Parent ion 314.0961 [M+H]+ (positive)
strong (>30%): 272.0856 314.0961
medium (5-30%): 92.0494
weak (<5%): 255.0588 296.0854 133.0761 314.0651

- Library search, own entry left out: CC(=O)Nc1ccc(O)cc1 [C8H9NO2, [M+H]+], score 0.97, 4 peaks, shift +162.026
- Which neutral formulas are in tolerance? C16H15N3O2S (+1.0 ppm), C12H18ClF2NO4 (-1.3 ppm), C8H19N5O4S2 (+3.1 ppm); 25 CHNOPSFCl formulas within 5 ppm
- Provide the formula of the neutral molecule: C16H15N3O2S
- Assign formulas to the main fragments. 272.0856 C14H14N3OS+; 92.0494 C6H6N+
- Give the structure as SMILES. COc1cccc2sc(N(Cc3cccnc3)C(C)=O)nc12
- Instrument: Orbitrap ID-X
- CE: NCE 20%
